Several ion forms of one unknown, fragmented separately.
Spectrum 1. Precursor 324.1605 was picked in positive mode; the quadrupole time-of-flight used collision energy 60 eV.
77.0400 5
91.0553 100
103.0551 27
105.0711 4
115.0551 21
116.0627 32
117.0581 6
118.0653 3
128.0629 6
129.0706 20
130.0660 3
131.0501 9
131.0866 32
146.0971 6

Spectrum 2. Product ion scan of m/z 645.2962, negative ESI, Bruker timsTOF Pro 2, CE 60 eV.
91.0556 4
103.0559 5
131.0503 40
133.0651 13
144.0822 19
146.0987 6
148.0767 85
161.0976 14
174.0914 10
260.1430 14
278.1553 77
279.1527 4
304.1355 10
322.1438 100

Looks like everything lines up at 323.1532 from 324.1605 as [M+H]+, 323.1517 from 645.2962 as [2M-H]- neutral.
1. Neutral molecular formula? C20H21NO3
2. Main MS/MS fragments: from the [M+H]+ precursor, 131.0866 C10H11+, 116.0627 C9H8+, 115.0551 C9H7+, 103.0551 C8H7+, 91.0553 C7H7+
3. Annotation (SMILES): CCC1c2ccccc2CN1C(=O)CCc1ccccc1C(=O)O
